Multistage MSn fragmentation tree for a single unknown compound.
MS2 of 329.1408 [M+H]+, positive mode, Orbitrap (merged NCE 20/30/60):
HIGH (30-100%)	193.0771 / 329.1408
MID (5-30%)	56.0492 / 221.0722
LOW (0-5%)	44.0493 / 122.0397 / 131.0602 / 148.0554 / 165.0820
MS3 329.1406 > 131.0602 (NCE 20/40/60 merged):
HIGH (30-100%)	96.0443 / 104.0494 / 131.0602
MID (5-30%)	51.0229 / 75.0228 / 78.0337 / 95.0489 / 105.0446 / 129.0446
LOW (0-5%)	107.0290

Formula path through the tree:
C17H18FN4O2+ -(C9H11FN2O2)-> C8H7N2+
FORMULA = C17H17FN4O2
SMILES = O=C(CN1CCN(c2ccc(F)cc2)C1=O)NCc1ccccn1
